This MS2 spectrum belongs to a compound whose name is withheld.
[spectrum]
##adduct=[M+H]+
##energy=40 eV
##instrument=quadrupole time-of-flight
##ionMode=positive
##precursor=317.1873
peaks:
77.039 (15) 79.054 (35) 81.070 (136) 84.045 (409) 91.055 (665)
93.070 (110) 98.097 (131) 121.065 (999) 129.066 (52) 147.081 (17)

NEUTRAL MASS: 316.1787
PRECURSOR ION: C18H25N2O3+
FORMULA: C18H24N2O3
RDBE: 8
GROUPS: amide; lactam; methoxy; benzene ring
SMILES: COc1ccccc1C1(CNC(=O)C2CCC(=O)N2)CCCC1
NAME: N-{[1-(2-methoxyphenyl)cyclopentyl]methyl}-5-oxopyrrolidine-2-carboxamide
